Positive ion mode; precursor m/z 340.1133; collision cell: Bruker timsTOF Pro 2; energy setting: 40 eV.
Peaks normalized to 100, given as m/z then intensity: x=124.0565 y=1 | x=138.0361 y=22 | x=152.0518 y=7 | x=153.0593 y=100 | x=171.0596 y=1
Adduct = [M+H]+
Candidate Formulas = C15H18FN3O3S (+2.2 ppm), C26H13N (+3.6 ppm), C17H16F3NO3 (-6.5 ppm), C12H14FN7O4 (-9.2 ppm), C12H19F6NOS (-9.2 ppm); 75 CHNOPSFCl formulas within 10 ppm
Formula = C15H18FN3O3S
Fragments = 138.0361 C7H5FNO+
Smiles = O=S(=O)(c1cn(CC(C)C)cn1)N1CCOc2cccc(F)c21
